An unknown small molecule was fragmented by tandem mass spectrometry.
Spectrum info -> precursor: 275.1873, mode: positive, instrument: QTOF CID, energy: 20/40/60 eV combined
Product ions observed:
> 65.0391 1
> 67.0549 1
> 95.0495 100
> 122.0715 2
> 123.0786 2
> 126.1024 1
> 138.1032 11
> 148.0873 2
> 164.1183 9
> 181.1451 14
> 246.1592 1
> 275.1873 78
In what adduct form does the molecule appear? [M+H]+. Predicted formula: C15H22N4O. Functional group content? secondary amine; furan. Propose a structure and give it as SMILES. Cc1ccc(CNC2CCc3nc(C(C)C)nn3C2)o1.
